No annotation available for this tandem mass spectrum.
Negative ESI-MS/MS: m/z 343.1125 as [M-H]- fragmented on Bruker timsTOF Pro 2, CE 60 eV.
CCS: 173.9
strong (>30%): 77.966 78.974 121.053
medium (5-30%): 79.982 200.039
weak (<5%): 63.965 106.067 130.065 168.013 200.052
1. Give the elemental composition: C18H20N2O3S
2. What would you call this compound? N-[2-(1H-indol-3-yl)ethyl]-2-methoxy-5-methylbenzene-1-sulfonamide
3. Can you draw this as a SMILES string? COc1ccc(C)cc1S(=O)(=O)NCCc1c[nH]c2ccccc12
